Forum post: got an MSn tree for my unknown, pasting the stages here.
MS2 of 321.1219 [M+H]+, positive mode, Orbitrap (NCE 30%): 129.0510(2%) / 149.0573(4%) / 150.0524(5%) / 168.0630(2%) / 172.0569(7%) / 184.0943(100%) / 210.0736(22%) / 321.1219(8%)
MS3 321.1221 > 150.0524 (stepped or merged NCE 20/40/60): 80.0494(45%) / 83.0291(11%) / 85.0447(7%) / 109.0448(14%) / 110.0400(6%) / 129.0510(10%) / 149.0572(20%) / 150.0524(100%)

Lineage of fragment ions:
C14H17F4N2O2+ -(C8H10FNO2)-> C6H7F3N+
Which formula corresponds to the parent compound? C14H16F4N2O2
Structure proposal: O=C(Nc1cccc(F)c1)N1CCC(C(O)C(F)(F)F)CC1
